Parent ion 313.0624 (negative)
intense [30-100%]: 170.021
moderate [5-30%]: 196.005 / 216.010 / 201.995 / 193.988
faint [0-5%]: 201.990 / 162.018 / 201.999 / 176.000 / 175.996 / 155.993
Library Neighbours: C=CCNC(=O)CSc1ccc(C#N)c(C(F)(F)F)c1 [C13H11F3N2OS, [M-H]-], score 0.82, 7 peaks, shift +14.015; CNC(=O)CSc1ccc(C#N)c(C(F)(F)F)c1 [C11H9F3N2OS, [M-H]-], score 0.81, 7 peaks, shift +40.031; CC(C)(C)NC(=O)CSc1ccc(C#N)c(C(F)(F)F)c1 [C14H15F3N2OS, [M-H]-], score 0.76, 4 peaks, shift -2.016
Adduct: [M-H]-
Neutral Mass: 314.0701
Candidate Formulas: C12H10N8OS (-0.5 ppm), C14H13F3N2OS (-1.2 ppm), C12H15N2O6P (+9.2 ppm); 74 CHNOPSFCl formulas within 10 ppm
Formula: C14H13F3N2OS
Fragments: 216.010 C9H5F3NS-, 201.995 C8H3F3NS-, 170.021 C8H3F3N-
Smiles: N#Cc1ccc(SCC(=O)NCC2CC2)cc1C(F)(F)F
Instrument: Bruker timsTOF Pro 2
Collision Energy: 40 eV
Ccs: 176.9
